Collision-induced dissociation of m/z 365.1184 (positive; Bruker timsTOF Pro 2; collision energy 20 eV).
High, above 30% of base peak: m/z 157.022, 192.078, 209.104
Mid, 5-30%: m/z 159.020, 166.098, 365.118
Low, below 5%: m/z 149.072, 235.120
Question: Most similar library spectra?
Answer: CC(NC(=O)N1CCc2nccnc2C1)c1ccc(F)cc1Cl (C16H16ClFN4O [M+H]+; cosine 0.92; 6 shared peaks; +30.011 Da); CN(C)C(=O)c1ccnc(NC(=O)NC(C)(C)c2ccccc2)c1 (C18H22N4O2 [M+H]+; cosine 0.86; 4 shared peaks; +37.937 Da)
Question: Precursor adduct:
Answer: [M+H]+
Question: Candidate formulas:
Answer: C17H18ClFN4O2 (+2.4 ppm), C16H23Cl2FN2O2 (-2.6 ppm), C17H26ClFOS2 (+3.7 ppm), C15H22FO7P (+6.6 ppm), C13H14ClFN10 (+9.8 ppm); 124 CHNOPSFCl formulas within 10 ppm
Question: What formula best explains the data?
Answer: C17H18ClFN4O2
Question: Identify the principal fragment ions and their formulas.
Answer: 209.104 C9H13N4O2+, 157.022 C8H7ClF+
Question: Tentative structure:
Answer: CC(NC(=O)N1CCc2c(ncn(C)c2=O)C1)c1ccc(F)cc1Cl
